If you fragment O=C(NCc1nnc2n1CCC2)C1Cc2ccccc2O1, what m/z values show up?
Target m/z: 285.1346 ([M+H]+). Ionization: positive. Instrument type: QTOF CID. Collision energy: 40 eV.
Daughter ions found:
strong (>30%): 91.055 110.072 122.072 139.098
medium (5-30%): 119.050
